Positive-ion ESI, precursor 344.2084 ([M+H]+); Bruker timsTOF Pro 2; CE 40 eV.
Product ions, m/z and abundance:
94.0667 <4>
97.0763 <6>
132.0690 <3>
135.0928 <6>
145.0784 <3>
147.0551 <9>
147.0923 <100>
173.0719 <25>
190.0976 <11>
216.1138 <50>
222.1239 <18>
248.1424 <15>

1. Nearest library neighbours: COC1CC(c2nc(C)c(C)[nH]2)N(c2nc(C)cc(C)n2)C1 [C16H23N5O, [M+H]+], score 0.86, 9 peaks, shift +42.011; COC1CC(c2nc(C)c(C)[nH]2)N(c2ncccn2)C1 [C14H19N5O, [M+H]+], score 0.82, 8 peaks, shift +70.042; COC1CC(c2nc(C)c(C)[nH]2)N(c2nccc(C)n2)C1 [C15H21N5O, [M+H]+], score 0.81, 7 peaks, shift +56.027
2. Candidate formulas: C18H25N5O2 (+0.9 ppm), C15H26FN5O3 (-2.5 ppm), C13H25F4N5O (+4.7 ppm), C10H30ClN9S (-6.5 ppm), C18H30FNO2S (+8.7 ppm); 28 CHNOPSFCl formulas within 10 ppm
3. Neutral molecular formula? C18H25N5O2
4. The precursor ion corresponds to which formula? C18H26N5O2+
5. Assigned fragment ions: 216.1138 C12H14N3O+, 173.0719 C10H9N2O+, 147.0923 C9H11N2+
6. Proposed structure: COC1CC(c2nc(C)c(C)[nH]2)N(c2ccc(C(=O)N(C)C)cn2)C1
